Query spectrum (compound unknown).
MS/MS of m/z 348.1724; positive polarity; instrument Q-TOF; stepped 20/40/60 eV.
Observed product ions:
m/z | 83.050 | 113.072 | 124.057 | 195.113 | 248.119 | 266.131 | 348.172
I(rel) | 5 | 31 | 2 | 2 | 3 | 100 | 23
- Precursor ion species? [M+H]+
- Parent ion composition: C18H23FN3O3+
- m/z 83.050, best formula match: C5H7O+
- Which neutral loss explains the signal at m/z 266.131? C5H6O
- Neutral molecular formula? C18H22FN3O3
- Functional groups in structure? amide, benzene ring, piperazine, aryl fluoride
- Which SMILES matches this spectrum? Cc1ccc(F)c(NC(=O)C(=O)N2CCN(C(=O)C3CCC3)CC2)c1
